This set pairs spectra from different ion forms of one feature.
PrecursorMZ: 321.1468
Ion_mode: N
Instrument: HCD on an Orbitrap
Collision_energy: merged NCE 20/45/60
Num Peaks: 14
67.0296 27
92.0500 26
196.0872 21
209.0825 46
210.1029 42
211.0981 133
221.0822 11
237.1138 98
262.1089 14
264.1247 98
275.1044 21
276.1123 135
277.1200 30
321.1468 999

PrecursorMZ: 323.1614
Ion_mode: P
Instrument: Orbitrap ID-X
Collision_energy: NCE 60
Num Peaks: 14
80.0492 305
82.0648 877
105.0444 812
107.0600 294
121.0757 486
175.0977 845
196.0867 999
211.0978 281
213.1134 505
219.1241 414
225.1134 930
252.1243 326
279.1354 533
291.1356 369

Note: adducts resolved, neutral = 322.1541 from 321.1468 as [M-H]-, 322.1541 from 323.1614 as [M+H]+.
formula	C17H18N6O
fragments	from the [M-H]- precursor, 211.0981 C12H11N4-; 209.0825 C12H9N4-
smiles	OCCn1cc(Nc2nc(-c3cccnc3)nc3c2CCC3)cn1
